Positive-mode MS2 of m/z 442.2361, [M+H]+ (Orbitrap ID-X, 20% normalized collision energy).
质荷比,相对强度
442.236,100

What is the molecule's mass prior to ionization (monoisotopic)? 441.2295. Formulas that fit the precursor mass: C24H40ClNS2 (-0.6 ppm), C24H31F4NO2 (-0.6 ppm), C24H32ClN5O (-1.6 ppm), C25H35N3S2 (+3.6 ppm), C17H37ClN5O4P (+3.7 ppm); 51 CHNOPSFCl formulas within 5 ppm. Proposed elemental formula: C24H32ClN5O. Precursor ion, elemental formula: C24H33ClN5O+.
